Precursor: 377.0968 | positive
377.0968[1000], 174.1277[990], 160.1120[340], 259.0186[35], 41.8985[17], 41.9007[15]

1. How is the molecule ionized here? [M+H]+
2. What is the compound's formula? C17H21BrN4O
3. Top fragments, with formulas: 259.0186 C8H12BrN4O+, 174.1277 C12H16N+, 160.1120 C11H14N+
4. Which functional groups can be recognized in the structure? tertiary amine; benzene ring; piperidine; aryl bromide
5. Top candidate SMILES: CN1CC(Nc2cnn(C)c(=O)c2Br)CC(c2ccccc2)C1
6. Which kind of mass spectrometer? Orbitrap ID-X
7. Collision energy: NCE 20
